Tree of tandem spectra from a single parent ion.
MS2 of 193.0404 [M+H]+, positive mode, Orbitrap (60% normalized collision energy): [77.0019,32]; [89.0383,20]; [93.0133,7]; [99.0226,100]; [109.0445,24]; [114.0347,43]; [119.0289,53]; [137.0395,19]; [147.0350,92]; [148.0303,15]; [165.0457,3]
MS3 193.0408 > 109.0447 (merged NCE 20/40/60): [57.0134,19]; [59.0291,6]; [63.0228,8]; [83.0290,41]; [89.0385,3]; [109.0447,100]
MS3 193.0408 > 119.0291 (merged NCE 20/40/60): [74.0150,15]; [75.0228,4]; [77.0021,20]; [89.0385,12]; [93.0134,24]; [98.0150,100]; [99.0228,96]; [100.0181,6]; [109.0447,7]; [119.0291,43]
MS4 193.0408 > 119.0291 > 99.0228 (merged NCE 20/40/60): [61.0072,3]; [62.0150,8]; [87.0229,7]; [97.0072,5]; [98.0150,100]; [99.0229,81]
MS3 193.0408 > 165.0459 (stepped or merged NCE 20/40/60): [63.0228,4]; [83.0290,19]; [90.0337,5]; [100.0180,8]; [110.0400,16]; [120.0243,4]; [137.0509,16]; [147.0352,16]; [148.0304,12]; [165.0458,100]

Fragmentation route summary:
C9H6FN2O2+ -(CO)-> C8H6FN2O+
formula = C9H5FN2O2
smiles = O=C(O)c1cc2ccc(F)cc2nn1
